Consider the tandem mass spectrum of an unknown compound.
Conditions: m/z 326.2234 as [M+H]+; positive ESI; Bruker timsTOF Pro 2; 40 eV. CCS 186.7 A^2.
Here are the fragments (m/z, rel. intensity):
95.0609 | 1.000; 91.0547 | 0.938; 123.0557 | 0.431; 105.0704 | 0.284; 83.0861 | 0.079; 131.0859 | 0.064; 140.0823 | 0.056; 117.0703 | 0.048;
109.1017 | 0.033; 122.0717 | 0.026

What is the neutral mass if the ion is [M+H]+? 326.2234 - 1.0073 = 325.2161 Da.
16 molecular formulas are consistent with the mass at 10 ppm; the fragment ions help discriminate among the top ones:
C17H28FN3O2 -1.3 ppm, 100%
C20H27N3O +2.2 ppm, 100%
C17H31N3OS -8.2 ppm, 100%
Tie-break: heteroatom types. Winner C20H27N3O (+2.2 ppm, RDBE 9); runner-up C17H28FN3O2 needs more element kinds.
Breaking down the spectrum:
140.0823 C6H10N3O+, loss of C14H18
131.0859 C10H11+, loss of C10H17N3O
123.0557 C6H7N2O+, loss of C14H21N
117.0703 C9H9+, loss of C11H19N3O
109.1017 C8H13+, loss of C12H15N3O
105.0704 C8H9+, loss of C12H19N3O
95.0609 C5H7N2+, loss of C15H21NO
91.0547 C7H7+, loss of C13H21N3O
83.0861 C6H11+, loss of C14H17N3O
Annotated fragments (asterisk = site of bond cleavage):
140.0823 *NC(=O)Cc1cc(C)[nH]n1
123.0557 *C(=O)Cc1cc(C)[nH]n1
109.1017 *CC1(*)CCCCCC1
95.0609 *Cc1cc(C)[nH]n1
Solution: 2-(5-methyl-1H-pyrazol-3-yl)-N-[(1-phenylcycloheptyl)methyl]acetamide (C20H27N3O), SMILES Cc1cc(CC(=O)NCC2(c3ccccc3)CCCCCC2)n[nH]1.
Isomeric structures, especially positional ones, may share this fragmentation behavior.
